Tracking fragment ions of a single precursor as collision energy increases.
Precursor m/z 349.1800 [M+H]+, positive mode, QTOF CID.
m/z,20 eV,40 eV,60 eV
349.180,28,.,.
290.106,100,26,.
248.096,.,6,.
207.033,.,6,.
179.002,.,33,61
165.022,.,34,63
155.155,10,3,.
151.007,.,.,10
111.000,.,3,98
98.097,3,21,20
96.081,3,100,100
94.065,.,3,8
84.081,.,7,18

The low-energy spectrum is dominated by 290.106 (C15H17ClN3O+), the high-energy spectrum by 96.081 (C6H10N+).
{"fragments": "290.106 C15H17ClN3O+, 179.002 C8H4ClN2O+, 165.022 C8H6ClN2+, 111.000 C6H4Cl+, 98.097 C6H12N+, 96.081 C6H10N+, 84.081 C5H10N+", "formula": "C18H25ClN4O", "smiles": "n1c(-c2cccc(Cl)c2)noc1CCN1CCCC(NC(C)C)C1"}
